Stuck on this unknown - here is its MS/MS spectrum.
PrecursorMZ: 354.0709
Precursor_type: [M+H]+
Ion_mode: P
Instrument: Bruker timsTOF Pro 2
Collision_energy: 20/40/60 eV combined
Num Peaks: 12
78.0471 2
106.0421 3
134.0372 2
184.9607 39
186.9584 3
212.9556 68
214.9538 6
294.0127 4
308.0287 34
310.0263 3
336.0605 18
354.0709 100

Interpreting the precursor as [M+H]+ gives M = 354.0709 - 1.0073, i.e. 353.0636 Da.
Elemental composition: C16H20BrNO3, +2.7 ppm, RDBE 7.
The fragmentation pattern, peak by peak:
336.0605 C16H19BrNO2+, loss of water (H2O)
308.0287 C14H15BrNO2+, loss of C2H6O
294.0127 C13H13BrNO2+, loss of C3H8O
212.9556 C8H6BrO2+, loss of C8H15NO
184.9607 C7H6BrO+, loss of C9H15NO2
106.0421 C7H6O+, loss of C9H15BrNO2
Structure: CC1C(O)CC2CCC1N2Cc1ccc(C(=O)O)cc1Br (C16H20BrNO3).
